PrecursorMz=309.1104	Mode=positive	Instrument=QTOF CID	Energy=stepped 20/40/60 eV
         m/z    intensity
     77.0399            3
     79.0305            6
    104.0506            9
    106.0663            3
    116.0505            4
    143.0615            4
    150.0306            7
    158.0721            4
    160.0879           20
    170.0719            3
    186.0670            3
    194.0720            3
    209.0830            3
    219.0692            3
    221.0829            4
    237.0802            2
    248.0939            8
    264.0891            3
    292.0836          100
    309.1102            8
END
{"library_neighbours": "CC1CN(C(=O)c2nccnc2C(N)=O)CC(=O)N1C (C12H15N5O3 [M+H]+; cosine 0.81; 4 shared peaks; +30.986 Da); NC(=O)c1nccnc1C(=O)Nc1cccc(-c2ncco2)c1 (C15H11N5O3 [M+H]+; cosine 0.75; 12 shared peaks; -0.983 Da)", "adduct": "[M+H]+", "neutral_mass": "308.1022", "formula": "C15H12N6O2", "diagnostic_ions": "77.0399 = phenyl", "smiles": "NC(=O)c1nccnc1C(=O)Nc1cnn(-c2ccccc2)c1"}
